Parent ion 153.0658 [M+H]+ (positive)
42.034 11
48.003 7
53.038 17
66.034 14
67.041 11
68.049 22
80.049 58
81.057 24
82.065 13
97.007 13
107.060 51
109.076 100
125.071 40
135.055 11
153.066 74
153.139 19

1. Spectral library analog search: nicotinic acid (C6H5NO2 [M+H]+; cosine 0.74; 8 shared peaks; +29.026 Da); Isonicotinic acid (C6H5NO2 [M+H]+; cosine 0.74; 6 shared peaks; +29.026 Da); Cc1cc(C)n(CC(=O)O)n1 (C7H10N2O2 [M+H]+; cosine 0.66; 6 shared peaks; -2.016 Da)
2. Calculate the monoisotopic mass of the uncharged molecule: 152.0586
3. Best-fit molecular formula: C7H8N2O2
4. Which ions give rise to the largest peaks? 125.071 C6H9N2O+; 109.076 C6H9N2+; 107.060 C6H7N2+
5. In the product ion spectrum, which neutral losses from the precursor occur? CO (carbon monoxide) to 125.071; CO2 (carbon dioxide) to 109.076; CH2O2 (formic acid (or H2O + CO)) to 107.060
6. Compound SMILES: Cc1cc(C(=O)O)c(C)nn1
7. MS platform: Orbitrap ID-X
8. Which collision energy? 45% (normalized)
